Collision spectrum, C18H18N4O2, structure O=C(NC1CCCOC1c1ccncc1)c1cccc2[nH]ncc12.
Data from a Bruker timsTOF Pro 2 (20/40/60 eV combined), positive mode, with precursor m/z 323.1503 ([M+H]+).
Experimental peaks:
TALL [over 30%] at m/z 162.0927, 134.0609.
MEDIUM [5 to 30%] at m/z 106.0656.
SHORT [up to 5%] at m/z 323.1517.
Collision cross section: 178.8
